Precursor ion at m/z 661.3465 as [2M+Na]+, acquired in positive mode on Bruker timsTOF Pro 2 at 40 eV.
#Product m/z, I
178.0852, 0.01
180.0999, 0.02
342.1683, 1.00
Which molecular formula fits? C18H25NO4. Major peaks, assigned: 342.1683 C18H25NNaO4+. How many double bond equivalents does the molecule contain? 7. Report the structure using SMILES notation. CCOC(=O)C1CCCN(C(=O)C(C)Oc2cccc(C)c2)C1. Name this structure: ethyl 1-[2-(3-methylphenoxy)propanoyl]piperidine-3-carboxylate.
